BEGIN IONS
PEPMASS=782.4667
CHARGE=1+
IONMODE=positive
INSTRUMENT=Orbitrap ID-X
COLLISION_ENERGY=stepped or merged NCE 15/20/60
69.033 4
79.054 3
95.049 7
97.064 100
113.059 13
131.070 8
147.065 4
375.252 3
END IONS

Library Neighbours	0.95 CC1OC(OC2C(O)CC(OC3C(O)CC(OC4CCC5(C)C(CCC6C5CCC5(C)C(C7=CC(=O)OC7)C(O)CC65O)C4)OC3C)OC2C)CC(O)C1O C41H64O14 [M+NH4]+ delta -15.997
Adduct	[M+NH4]+
Formula	C41H64O13
Fragments	131.070 C6H11O3+, 113.059 C6H9O2+, 97.064 C6H9O+
Name	digitoxin
Smiles	CC1OC(OC2C(O)CC(OC3C(O)CC(OC4CCC5(C)C(CCC6C5CCC5(C)C(C7=CC(=O)OC7)CCC65O)C4)OC3C)OC2C)CC(O)C1O
Main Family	Plantaginaceae
